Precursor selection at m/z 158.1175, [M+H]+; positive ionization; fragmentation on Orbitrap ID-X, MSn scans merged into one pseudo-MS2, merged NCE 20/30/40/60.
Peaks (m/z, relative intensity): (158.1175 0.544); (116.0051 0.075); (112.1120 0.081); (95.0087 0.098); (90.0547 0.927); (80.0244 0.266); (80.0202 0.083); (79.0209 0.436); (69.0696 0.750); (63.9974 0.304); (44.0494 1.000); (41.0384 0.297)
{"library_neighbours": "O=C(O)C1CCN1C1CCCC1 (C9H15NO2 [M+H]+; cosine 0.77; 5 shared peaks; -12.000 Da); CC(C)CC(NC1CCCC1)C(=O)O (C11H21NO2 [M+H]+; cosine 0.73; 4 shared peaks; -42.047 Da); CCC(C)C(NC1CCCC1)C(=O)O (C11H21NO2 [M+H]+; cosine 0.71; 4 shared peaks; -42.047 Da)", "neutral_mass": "157.1103", "candidate_formulas": "C8H15NO2 (-0.4 ppm)", "formula": "C8H15NO2", "precursor_ion": "C8H16NO2+", "fragments": "90.0547 C3H8NO2+, 69.0696 C5H9+, 44.0494 C2H6N+", "smiles": "CC(NC1CCCC1)C(=O)O"}
